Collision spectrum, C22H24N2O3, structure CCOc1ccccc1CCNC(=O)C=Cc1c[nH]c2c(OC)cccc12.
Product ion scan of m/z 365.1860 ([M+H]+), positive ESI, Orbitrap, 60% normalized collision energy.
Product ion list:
| MZ | rel_int | Ion |
| --- | --- | --- |
| 121.0648 | 0.05 | C8H9O+ |
| 145.0649 | 0.12 | C10H9O+ |
| 157.0523 | 0.05 | C10H7NO+ |
| 172.0758 | 0.08 | C11H10NO+ |
| 185.0472 | 1.00 | C11H7NO2+ |
| 200.0708 | 0.48 | C12H10NO2+ |
